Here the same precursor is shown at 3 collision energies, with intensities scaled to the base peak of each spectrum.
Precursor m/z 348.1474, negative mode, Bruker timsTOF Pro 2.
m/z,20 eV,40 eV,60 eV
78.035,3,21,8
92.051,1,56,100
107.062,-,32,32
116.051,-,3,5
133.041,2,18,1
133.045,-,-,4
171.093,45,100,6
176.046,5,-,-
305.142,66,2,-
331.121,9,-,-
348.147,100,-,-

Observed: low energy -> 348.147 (C19H18N5O2-) base peak; high energy -> 92.051 (C6H6N-) base peak.
adduct: [M-H]-
fragments: 305.142 C18H17N4O-; 171.093 C11H11N2-; 133.041 C7H5N2O-; 107.062 C6H7N2-; 92.051 C6H6N-; 78.035 C5H4N-
formula: C19H19N5O2
smiles: CCc1c(C(=O)Nc2cccc(NC(N)=O)c2)cnn1-c1ccccc1
